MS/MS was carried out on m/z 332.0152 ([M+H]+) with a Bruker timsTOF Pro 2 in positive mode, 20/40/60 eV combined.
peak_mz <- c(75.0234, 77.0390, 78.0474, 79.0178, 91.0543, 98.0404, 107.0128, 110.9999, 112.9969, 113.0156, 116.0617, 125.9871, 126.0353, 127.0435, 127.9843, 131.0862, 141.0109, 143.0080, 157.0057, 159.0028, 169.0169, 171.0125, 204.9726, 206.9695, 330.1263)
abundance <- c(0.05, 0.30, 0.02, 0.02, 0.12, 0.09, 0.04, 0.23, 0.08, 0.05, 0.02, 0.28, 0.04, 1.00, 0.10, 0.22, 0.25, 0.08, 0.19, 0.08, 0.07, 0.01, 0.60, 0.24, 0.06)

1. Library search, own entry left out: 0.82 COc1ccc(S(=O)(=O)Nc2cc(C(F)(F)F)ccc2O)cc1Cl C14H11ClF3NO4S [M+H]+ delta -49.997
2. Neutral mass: 331.0081
3. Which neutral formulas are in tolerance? C13H11ClFNO4S (-0.6 ppm), C9H9F4N3O2S2 (+2.1 ppm), C14H3F6NO2 (+3.4 ppm); 88 CHNOPSFCl formulas within 10 ppm
4. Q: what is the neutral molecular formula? C13H11ClFNO4S
5. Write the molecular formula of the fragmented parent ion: C13H12ClFNO4S+
6. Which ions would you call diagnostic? 77.0390 = phenyl
7. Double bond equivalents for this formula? 8
8. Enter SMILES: c1cc(OC)c(Cl)cc1S(=O)(=O)Nc1c(O)cccc1F
